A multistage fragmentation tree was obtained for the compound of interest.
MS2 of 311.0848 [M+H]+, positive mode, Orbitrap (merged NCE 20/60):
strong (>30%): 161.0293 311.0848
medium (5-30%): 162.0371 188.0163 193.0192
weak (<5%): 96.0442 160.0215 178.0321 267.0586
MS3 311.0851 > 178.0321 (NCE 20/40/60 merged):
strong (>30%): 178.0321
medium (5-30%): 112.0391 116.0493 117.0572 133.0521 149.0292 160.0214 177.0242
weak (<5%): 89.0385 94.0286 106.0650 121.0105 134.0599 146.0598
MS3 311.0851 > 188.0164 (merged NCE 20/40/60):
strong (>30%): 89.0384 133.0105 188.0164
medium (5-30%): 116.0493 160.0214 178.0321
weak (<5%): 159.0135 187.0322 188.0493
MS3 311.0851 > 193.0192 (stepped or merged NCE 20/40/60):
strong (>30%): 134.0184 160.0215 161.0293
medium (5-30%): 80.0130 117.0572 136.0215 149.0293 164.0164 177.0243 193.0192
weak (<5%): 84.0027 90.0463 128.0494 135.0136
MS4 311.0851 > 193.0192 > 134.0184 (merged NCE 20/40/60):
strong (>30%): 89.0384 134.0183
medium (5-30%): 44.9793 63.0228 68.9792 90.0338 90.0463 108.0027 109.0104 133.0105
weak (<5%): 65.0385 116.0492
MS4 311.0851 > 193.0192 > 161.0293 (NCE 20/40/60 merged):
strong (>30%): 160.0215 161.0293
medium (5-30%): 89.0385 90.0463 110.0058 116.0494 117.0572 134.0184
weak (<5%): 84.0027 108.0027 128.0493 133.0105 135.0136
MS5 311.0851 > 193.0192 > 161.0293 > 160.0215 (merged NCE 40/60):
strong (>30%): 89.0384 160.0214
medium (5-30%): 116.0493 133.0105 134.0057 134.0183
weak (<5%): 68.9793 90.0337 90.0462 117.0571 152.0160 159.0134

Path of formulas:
C17H15N2O2S+ -(C7H9NO)-> C10H6NOS+
formula	C17H14N2O2S
smiles	COc1ccc(NC(=O)c2ccc(-c3ccsc3)nc2)cc1
name	N-(4-METHOXYPHENYL)-6-(THIOPHEN-3-YL)PYRIDINE-3-CARBOXAMIDE
